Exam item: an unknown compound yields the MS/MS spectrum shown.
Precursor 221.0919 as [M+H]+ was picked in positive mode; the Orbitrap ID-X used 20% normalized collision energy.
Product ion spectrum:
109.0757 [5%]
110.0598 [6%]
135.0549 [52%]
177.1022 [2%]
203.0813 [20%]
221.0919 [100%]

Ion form [M+H]+; neutral M computed as 221.0919 - 1.0073 = 220.0846.
3 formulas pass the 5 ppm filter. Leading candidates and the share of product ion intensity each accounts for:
C9H14F2N2S +0.2 ppm, 5%
C11H12N2O3 -0.8 ppm, 100%
C6H13ClN6O +3.1 ppm, 97%
Equal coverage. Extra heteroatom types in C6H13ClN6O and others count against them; C11H12N2O3 stands (-0.8 ppm, RDBE 7).
Formulas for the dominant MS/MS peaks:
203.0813 C11H11N2O2+, loss of water (H2O)
135.0549 C7H7N2O+, loss of C4H6O2
109.0757 C6H9N2+, loss of C5H4O3
Fragment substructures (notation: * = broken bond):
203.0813 *C(=O)C1(C(=O)Nc2ccnc(C)c2)CC1
135.0549 *C(=O)Nc1ccnc(C)c1
109.0757 *Nc1ccnc(C)c1
Confirmed: Cc1cc(NC(=O)C2(C(=O)O)CC2)ccn1 (C11H12N2O3).
